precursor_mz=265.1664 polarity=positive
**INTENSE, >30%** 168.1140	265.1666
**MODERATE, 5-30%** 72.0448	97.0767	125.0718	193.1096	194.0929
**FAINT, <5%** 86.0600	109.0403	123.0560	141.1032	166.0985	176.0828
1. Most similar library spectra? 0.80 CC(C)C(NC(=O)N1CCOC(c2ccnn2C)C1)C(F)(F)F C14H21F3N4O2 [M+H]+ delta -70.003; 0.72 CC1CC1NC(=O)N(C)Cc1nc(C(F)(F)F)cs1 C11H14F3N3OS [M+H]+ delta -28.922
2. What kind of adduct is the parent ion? [M+H]+
3. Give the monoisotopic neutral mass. 264.1586
4. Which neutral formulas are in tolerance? C13H20N4O2 (+1.9 ppm), C11H25N2O3P (-4.4 ppm), C8H21ClN8 (+5.1 ppm); 7 CHNOPSFCl formulas within 10 ppm
5. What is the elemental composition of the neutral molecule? C13H20N4O2
6. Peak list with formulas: 194.0929 C9H12N3O2+, 168.1140 C8H14N3O+, 97.0767 C5H9N2+
7. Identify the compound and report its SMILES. C=C(C)CNC(=O)N1CCOC(c2ccnn2C)C1
8. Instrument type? Bruker timsTOF Pro 2
9. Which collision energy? 20 eV
10. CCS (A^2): 164.6
